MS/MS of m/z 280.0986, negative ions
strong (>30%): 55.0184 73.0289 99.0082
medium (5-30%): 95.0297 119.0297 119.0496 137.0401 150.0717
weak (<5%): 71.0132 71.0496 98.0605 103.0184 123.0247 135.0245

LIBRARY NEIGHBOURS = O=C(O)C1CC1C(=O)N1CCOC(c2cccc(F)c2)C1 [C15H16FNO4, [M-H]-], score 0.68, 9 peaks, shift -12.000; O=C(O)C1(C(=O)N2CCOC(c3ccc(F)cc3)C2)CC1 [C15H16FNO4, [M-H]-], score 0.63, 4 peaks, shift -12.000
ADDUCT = [M-H]-
FORMULA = C14H16FNO4
FRAGMENTS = 150.0717 C9H9FN-; 119.0496 C8H7O-; 119.0297 C8H4F-; 99.0082 C4H3O3-; 95.0297 C6H4F-; 73.0289 C3H5O2-; 71.0496 C4H7O-; 55.0184 C3H3O-
SMILES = C1COC(c2ccc(F)cc2)CN1C(=O)CCC(=O)O
INSTRUMENT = Orbitrap ID-X
COLLISION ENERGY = NCE 60
